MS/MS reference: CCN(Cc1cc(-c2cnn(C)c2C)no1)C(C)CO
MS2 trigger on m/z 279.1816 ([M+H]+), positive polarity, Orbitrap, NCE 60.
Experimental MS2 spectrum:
STRONG at m/z 58.0649 [C3H8N+] 116.1066 [C6H14NO+].
MEDIUM at m/z 59.0489 [C3H7O+].
WEAK at m/z 41.0384 [C3H5+] 122.0708 [C6H8N3+].
